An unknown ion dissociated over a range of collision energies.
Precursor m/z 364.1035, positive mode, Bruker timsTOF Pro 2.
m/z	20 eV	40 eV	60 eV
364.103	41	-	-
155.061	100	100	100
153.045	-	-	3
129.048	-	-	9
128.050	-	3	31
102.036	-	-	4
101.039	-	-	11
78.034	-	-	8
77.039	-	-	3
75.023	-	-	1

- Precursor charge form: [M+H]+
- Major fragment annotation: 155.061 C10H7N2+; 128.050 C9H6N+; 101.039 C8H5+
- Formula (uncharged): C19H14FN5S
- Structure, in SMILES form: Cn1c(SCc2cn3ccccc3c2C#N)nnc1-c1ccccc1F
- Annotated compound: 2-({[5-(2-fluorophenyl)-4-methyl-4H-1,2,4-triazol-3-yl]sulfanyl}methyl)indolizine-1-carbonitrile
